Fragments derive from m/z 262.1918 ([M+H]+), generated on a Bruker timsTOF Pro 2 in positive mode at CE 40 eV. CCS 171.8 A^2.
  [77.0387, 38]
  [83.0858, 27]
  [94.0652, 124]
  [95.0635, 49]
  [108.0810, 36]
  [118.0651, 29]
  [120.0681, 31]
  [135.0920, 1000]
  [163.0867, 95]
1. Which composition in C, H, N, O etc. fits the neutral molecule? C15H23N3O
2. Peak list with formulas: 163.0867 C9H11N2O+, 135.0920 C8H11N2+, 94.0652 C6H8N+
3. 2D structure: Cc1n[nH]c2c1CC(C(=O)NCC1CCCC1)CC2
